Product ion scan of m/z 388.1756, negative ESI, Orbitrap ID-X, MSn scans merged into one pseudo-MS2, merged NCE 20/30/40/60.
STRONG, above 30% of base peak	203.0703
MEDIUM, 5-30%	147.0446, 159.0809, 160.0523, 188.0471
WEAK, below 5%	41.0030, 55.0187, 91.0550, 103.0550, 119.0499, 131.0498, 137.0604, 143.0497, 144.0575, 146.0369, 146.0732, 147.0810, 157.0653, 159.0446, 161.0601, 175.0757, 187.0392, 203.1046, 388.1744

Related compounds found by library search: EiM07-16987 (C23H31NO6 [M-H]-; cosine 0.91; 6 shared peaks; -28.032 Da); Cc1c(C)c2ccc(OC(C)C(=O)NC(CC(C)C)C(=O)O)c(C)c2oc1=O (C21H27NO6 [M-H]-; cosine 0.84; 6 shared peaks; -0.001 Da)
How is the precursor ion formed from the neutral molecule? [M-H]-
Molecule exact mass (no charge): 389.1838
Which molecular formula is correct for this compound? C21H27NO6
Structure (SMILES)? CCc1cc(=O)oc2c(C)c(OC(C)C(=O)NC(CC(C)C)C(=O)O)ccc12
Compound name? EiM07-16861
